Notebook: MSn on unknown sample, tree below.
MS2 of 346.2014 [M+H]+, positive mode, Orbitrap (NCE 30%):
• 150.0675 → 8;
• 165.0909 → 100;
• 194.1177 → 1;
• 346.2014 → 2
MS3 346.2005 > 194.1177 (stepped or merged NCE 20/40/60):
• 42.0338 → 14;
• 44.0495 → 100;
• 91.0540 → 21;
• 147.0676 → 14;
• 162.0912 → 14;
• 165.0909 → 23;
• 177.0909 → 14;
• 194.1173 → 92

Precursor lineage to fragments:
C20H28NO4+ -(C9H12O2)-> C11H16NO2+
{"formula": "C20H27NO4", "class": "Benzenoids > Benzene and substituted derivatives > Methoxybenzenes", "smiles": "COc1ccc(CCNCC(O)COc2cccc(C)c2)cc1OC", "name": "Bevantolol"}
